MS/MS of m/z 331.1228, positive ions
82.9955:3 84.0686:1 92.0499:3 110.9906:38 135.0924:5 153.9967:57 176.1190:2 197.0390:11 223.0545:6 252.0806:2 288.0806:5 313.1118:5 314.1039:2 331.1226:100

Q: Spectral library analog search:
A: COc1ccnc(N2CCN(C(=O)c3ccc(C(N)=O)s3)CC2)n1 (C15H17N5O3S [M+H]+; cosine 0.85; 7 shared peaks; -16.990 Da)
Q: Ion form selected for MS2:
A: [M+H]+
Q: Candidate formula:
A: C16H18N4O2S
Q: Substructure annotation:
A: amide, tertiary amine, pyridine, piperazine, thiophene
Q: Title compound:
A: 5-{4-[(pyridin-2-yl)methyl]piperazine-1-carbonyl}thiophene-2-carboxamide
Q: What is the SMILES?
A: NC(=O)c1ccc(C(=O)N2CCN(Cc3ccccn3)CC2)s1
Q: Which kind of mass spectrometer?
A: Bruker timsTOF Pro 2
Q: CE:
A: 20/40/60 eV combined
Q: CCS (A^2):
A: 180.2
